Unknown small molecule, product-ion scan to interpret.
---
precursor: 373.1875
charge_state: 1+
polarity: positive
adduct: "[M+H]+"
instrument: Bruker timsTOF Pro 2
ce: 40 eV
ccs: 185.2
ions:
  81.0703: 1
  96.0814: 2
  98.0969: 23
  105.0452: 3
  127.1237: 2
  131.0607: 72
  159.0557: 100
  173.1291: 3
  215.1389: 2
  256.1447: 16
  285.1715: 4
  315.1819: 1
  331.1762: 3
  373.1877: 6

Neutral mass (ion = [M+H]+): 373.1875 - 1.0073 = 372.1802 Da.
Mass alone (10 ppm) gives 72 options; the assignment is C19H24N4O4, error +1.3 ppm, RDBE 10.
Peak-by-peak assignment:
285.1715 C16H21N4O+, loss of C3H4O3
256.1447 C15H18N3O+, loss of C4H7NO3
173.1291 C8H17N2O2+, loss of C11H8N2O2
159.0557 C9H7N2O+, loss of C10H18N2O3
131.0607 C8H7N2+, loss of C11H18N2O4
98.0969 C6H12N+, loss of C13H13N3O4
So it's CC(=O)N(CC(=O)O)C1CCCN(C(=O)Cc2cn3ccccc3n2)CC1, which fits C19H24N4O4.
